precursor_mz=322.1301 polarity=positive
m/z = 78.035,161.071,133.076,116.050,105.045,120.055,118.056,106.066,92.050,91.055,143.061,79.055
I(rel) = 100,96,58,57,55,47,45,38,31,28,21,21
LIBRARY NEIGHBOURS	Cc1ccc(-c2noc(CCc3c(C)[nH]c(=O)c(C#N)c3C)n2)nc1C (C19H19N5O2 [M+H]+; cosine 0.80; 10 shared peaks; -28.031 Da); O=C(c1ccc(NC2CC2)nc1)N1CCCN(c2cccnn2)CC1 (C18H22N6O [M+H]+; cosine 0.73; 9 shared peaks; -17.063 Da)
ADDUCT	[M+H]+
CANDIDATE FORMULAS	C17H15N5O2 (+0.8 ppm), C11H20ClF4N3O (-0.9 ppm), C10H21F2NO8 (-2.2 ppm), C9H19N7O4S (+2.8 ppm); 45 CHNOPSFCl formulas within 10 ppm
FORMULA	C17H15N5O2
RDBE	13
GROUPS	nitrile, pyridine
SMILES	Cc1[nH]c(=O)c(C#N)c(C)c1CCc1nc(-c2ccccn2)no1
INSTRUMENT	Bruker timsTOF Pro 2
COLLISION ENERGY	60 eV
CCS	163.8
